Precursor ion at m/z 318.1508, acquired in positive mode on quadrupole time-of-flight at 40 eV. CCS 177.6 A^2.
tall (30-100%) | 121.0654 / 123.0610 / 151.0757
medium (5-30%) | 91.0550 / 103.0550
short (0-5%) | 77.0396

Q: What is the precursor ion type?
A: [M+H]+
Q: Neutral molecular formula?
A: C18H20FNO3
Q: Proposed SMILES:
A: COc1ccc(CC(=O)NC(C)c2cccc(F)c2)c(OC)c1
